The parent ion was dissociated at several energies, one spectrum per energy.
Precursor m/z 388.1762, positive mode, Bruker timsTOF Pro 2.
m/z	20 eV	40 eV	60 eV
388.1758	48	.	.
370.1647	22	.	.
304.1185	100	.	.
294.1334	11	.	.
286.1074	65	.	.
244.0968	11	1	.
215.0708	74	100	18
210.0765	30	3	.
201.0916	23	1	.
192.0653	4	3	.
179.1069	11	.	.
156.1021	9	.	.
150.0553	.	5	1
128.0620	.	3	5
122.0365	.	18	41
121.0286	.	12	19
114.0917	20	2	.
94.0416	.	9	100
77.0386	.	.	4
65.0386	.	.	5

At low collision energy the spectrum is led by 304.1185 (C16H18NO5+); at high energy, 94.0416 (C6H6O+) takes over.
adduct: [M+H]+
formula: C21H25NO6
smiles: C1COCCC1N(CCC(=O)O)C(=O)c1cc(COc2ccccc2)c(C)o1
